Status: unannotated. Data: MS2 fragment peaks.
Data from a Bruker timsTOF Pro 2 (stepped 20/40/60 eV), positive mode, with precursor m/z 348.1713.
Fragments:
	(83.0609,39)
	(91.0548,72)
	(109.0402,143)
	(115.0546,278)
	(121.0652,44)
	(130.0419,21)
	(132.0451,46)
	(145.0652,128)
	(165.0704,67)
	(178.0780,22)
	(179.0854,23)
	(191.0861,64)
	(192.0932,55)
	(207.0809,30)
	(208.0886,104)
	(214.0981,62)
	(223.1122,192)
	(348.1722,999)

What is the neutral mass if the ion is [M+H]+? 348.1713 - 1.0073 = 347.1640 Da.
A 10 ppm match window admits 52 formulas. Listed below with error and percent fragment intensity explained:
C21H21N3O2 +1.9 ppm, 100%
C11H19F2N9O2 +3.0 ppm, 100%
C11H22FN9OS -3.4 ppm, 100%
C14H18FN9O +6.3 ppm, 100%
Candidate C21H21N3O2 preferred (+1.9 ppm, RDBE 13); candidates such as C11H19F2N9O2 achieve the same coverage only with more heteroatom kinds.
Annotated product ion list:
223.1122 C16H15O+, loss of C5H7N3O
208.0886 C13H10N3+, loss of C8H12O2
145.0652 C10H9O+, loss of C11H13N3O
115.0546 C9H7+, loss of C12H15N3O2
109.0402 C5H5N2O+, loss of C16H17NO
Proposed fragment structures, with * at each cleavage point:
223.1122 *Cc1cc(OC)ccc1CC(*)c1ccccc1
109.0402 *C(=O)c1ccnn1C
Solution: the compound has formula C21H21N3O2 and SMILES COc1ccc2c(c1)CN(C(=O)c1ccnn1C)C(c1ccccc1)C2.
Heads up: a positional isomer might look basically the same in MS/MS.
